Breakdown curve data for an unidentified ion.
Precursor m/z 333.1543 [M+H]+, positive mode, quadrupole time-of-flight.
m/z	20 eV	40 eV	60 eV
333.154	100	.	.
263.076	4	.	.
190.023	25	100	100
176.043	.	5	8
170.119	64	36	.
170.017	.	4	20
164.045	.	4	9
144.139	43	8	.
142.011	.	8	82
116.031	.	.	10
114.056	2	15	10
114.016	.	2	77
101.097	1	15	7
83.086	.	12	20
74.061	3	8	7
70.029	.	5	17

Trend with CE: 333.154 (C14H20F3N4O2+) dominant early, 190.023 (C6H3F3N3O+) dominant late.
Exercise: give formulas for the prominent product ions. 190.023 C6H3F3N3O+, 170.119 C9H16NO2+, 144.139 C8H18NO+, 114.056 C5H8NO2+, 101.097 C6H13O+, 83.086 C6H11+, 70.029 C3H4NO+
Suggest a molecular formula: C14H19F3N4O2
Structure, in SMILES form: CC(C)(C)C1CN(C(=O)Nc2ccc(C(F)(F)F)nn2)CCO1
